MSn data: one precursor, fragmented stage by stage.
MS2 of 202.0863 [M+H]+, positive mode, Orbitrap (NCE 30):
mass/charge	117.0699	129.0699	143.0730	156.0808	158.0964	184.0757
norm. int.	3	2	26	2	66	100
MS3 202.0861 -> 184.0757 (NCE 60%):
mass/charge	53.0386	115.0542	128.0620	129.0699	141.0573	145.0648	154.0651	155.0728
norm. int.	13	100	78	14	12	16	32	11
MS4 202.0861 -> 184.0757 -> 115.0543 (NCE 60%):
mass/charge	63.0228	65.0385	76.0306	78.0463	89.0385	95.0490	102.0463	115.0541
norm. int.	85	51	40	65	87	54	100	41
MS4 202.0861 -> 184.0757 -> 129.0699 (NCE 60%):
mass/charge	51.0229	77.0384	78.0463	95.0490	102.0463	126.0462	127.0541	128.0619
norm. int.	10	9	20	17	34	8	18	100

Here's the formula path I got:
C12H12NO2+ -(H2O)-> C12H10NO+ -(C2HNO)-> C10H9+
What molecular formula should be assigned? C12H11NO2
Tentative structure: Cn1ccc(C(=O)O)c1-c1ccccc1
